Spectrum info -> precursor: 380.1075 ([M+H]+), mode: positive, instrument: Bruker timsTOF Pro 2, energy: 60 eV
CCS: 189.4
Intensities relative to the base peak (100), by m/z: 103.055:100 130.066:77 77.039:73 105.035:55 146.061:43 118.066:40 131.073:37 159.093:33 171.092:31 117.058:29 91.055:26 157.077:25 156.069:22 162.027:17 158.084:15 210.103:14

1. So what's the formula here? C20H17N3O3S
2. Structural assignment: Cc1cccc(-n2ccnc2S(=O)(=O)Cc2cc(-c3ccccc3)on2)c1
3. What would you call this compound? 3-({[1-(3-methylphenyl)-1H-imidazol-2-yl]sulfonyl}methyl)-5-phenyl-1,2-oxazole
